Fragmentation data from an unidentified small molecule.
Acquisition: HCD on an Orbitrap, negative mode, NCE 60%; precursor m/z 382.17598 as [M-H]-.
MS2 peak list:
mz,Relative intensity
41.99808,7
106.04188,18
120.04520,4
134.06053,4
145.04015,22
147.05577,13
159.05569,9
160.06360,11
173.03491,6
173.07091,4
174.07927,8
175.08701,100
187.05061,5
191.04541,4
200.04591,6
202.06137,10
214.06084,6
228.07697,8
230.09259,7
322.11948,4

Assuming [M-H]-, subtracting the adduct gives 382.17598 + 1.0073 = 383.1833 Da for the neutral.
Exam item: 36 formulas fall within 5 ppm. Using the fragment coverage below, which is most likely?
C15H26N7O3P -0.6 ppm, 100%
C14H22FN9O3 +0.8 ppm, 99%
C21H25N3O4 -3.3 ppm, 100%
C17H21N9O2 +3.7 ppm, 97%
Equal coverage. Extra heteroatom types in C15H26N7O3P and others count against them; C21H25N3O4 stands (-3.3 ppm, RDBE 11).
Key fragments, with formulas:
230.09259 C12H12N3O2-, loss of C9H12O2
228.07697 C12H10N3O2-, loss of C9H14O2
175.08701 C10H11N2O-, loss of C11H13NO3
174.07927 C10H10N2O-, loss of C11H14NO3
160.06360 C9H8N2O-, loss of C12H16NO3
159.05569 C9H7N2O-, loss of C12H17NO3
147.05577 C8H7N2O-, loss of C13H17NO3
145.04015 C8H5N2O-, loss of C13H19NO3
41.99808 CNO-, loss of C20H24N2O3; cyanate
The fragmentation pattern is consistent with COc1ccccc1CN(CCO)C(=O)c1ccc2c(c1)NC(=O)C(C)N2C, formula C21H25N3O4.
